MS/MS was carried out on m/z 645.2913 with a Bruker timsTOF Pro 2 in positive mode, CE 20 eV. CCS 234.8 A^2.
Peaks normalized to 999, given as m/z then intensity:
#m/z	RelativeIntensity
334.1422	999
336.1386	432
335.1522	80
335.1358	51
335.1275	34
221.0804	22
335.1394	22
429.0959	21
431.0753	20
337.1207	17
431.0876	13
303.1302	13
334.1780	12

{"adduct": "[2M+Na]+", "formula": "C14H22ClN5O"}
